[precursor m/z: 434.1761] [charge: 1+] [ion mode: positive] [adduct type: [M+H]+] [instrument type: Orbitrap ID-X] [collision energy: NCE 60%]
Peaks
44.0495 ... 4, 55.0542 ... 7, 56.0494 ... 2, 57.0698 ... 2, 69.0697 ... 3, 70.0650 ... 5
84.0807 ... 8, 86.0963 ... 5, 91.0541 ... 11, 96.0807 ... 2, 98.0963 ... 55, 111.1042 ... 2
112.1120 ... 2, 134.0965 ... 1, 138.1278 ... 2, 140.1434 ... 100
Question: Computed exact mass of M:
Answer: 433.1688
Question: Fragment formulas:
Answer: 140.1434 C9H18N+, 98.0963 C6H12N+, 91.0541 C7H7+
Question: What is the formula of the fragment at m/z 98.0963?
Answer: C6H12N+
Question: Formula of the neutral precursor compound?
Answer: C23H29Cl2N3O
Question: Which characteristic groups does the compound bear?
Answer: tertiary amine; urea; benzene ring; piperidine; aryl chloride
Question: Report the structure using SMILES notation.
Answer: CCCCN1CCC(N(Cc2ccccc2)C(=O)Nc2ccc(Cl)c(Cl)c2)CC1
Question: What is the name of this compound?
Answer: NAcM-OPT
